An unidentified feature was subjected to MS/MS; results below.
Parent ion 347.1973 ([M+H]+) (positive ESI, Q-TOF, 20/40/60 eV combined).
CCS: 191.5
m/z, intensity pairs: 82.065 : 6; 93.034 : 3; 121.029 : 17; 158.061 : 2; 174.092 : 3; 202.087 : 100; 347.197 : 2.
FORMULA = C19H26N2O4
SMILES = COC(=O)C(CC(C)C)NC(=O)c1ccc(N2CCCCC2=O)cc1
NAME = methyl 4-methyl-2-{[4-(2-oxopiperidin-1-yl)phenyl]formamido}pentanoate
